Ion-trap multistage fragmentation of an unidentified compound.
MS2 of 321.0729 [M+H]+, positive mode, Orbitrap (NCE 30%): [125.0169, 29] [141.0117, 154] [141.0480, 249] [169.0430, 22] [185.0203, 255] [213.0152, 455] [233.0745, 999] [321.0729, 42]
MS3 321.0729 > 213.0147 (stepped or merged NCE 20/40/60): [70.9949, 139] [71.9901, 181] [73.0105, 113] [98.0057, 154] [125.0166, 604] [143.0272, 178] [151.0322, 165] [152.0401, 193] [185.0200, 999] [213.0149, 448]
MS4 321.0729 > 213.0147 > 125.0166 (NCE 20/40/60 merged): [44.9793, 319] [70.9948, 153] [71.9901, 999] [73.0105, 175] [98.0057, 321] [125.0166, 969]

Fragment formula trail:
C15H17N2O2S2+ -(C7H8O)-> C8H9N2OS2+ -(C3H4OS)-> C5H5N2S+
formula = C15H16N2O2S2
name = 2-(2-methoxyphenyl)-5-methyl-3-(5-methyl-1,3-thiazol-2-yl)-1,3-thiazolidin-4-one
smiles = COc1ccccc1C1SC(C)C(=O)N1c1ncc(C)s1
